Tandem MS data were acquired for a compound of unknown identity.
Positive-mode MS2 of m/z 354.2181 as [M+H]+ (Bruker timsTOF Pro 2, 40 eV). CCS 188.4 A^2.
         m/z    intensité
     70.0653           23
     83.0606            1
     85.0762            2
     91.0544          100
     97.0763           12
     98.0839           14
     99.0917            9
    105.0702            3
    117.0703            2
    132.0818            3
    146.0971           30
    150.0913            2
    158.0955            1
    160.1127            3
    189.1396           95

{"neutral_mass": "353.2103", "precursor_ion": "C21H28N3O2+", "fragments": "189.1396 C12H17N2+; 146.0971 C10H12N+; 99.0917 C5H11N2+; 98.0839 C5H10N2+; 97.0763 C5H9N2+; 91.0544 C7H7+; 70.0653 C4H8N+", "diagnostic_ions": "91.0544 = benzyl/tropylium", "formula": "C21H27N3O2", "rdbe": "10", "groups": "amide, tertiary amine, benzene ring, piperazine", "smiles": "CCOc1ccccc1NC(=O)CN1CCN(Cc2ccccc2)CC1"}
